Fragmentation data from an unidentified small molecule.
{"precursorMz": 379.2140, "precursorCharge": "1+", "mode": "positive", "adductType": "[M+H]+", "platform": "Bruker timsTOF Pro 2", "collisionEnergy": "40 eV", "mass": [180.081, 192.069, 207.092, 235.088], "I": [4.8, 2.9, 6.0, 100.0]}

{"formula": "C22H26N4O2", "smiles": "Cc1cccc(-n2cnc3cc(C(=O)N4CCN(CCO)C(C)C4)ccc32)c1", "name": "2-{2-methyl-4-[1-(3-methylphenyl)-1H-1,3-benzodiazole-5-carbonyl]piperazin-1-yl}ethan-1-ol"}
